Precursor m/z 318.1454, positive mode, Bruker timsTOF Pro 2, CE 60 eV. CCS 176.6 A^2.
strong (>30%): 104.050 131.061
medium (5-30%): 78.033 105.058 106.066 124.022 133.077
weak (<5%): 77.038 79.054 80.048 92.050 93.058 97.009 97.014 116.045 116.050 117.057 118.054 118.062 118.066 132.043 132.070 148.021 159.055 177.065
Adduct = [M+H]+
Candidate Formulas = C16H19N3O4 (+1.8 ppm), C13H20FN3O5 (-1.8 ppm), C14H21F2N3OS (+2.5 ppm), C15H24ClNO4 (-4.0 ppm), C13H23N3O4S (-8.8 ppm); 41 CHNOPSFCl formulas within 10 ppm
Formula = C16H19N3O4
Smiles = O=C(O)CN(C(=O)Cc1cnn2ccccc12)C1CCOCC1
